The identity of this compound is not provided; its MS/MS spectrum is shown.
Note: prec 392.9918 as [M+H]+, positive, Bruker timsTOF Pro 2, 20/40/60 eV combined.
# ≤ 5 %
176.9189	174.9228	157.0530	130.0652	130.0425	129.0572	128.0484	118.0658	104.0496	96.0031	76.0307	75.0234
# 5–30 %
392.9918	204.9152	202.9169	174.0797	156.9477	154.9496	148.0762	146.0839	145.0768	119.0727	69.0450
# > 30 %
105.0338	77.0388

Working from [M+H]+: M = 392.9918 - 1.0073 = 391.9845 Da.
Allowing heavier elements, C16H13BrN2O3S fits at +3.8 ppm (RDBE 11).
Breaking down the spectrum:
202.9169 C6H4BrOS+, loss of C10H10N2O2
174.0797 C10H10N2O+, loss of C6H4BrO2S
154.9496 C6H4Br+, loss of C10H10N2O3S
145.0768 C9H9N2+, loss of C7H5BrO3S
77.0388 C6H5+, loss of C10H9BrN2O3S; phenyl
Pretty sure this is Cc1noc(-c2ccccc2)c1NS(=O)(=O)c1cccc(Br)c1 - formula checks out as C16H13BrN2O3S.
